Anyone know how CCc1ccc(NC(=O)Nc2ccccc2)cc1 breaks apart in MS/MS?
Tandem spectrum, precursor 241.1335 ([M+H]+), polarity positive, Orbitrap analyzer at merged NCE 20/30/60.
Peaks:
strong (>30%): 94.065 [C6H8N+] 122.096 [C8H12N+] 241.134 [C15H17N2O+]
medium (5-30%): 77.038 [C6H5+] 93.057 [C6H7N+] 95.049 105.044 [C6H5N2+]
weak (<5%): 92.049 [C6H6N+] 93.069 [C7H9+] 120.081 [C8H10N+] 148.075 [C9H10NO+]
